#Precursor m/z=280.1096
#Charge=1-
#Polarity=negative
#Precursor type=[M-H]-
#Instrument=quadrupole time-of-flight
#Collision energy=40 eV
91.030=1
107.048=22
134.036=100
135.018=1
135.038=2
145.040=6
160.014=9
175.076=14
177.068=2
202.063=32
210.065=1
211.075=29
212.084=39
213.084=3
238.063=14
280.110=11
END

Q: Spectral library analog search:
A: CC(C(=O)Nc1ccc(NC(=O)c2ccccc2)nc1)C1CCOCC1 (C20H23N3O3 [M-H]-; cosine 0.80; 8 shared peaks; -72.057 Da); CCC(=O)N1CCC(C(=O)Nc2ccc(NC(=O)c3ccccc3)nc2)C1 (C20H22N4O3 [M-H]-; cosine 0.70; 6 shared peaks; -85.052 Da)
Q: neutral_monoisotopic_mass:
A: 281.1164
Q: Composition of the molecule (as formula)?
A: C16H15N3O2
Q: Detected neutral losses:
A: C6H6 (benzene) to 202.063
Q: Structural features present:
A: amide, benzene ring, pyridine
Q: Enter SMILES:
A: c1cc(NC(=O)c2ccccc2)ncc1NC(=O)C1CC1
